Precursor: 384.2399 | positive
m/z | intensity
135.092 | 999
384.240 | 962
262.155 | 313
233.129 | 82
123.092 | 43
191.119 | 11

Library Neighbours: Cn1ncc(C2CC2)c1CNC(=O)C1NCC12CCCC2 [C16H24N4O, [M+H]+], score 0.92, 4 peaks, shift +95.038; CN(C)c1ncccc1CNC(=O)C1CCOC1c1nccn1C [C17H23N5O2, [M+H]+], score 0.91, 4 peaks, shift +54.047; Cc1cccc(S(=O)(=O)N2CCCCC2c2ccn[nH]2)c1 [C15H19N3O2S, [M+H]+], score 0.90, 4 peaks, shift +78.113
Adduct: [M+H]+
Neutral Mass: 383.2321
Formula: C21H29N5O2
Smiles: COCCn1nccc1C12CCC(C1)C2C(=O)NCc1cnn2c1CCCC2
Instrument: Bruker timsTOF Pro 2
Collision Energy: 20 eV
Ccs: 197.8
